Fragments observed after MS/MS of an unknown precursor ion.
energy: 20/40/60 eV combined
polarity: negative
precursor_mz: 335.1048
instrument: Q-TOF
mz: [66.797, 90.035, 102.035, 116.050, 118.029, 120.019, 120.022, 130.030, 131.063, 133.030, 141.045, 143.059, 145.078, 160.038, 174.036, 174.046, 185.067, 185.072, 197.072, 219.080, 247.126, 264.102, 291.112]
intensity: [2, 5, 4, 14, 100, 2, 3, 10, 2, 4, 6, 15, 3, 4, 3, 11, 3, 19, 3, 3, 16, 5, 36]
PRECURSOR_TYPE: [M-H]-. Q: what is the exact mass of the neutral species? 336.1110. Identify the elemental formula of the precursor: C19H15N2O4-. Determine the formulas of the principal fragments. 247.126 C17H15N2-, 185.072 C11H9N2O-, 143.059 C6H9NO3-, 118.029 C7H4NO-, 116.050 C8H6N-. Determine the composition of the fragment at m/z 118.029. C7H4NO-. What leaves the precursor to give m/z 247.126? C2O4. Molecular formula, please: C19H16N2O4. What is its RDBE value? 13. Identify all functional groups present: carboxylic acid, amide, benzene ring. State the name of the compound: 2-[2-(1,2-benzoxazol-3-yl)acetyl]-1,2,3,4-tetrahydroisoquinoline-1-carboxylic acid. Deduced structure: O=C(O)C1c2ccccc2CCN1C(=O)Cc1noc2ccccc12.
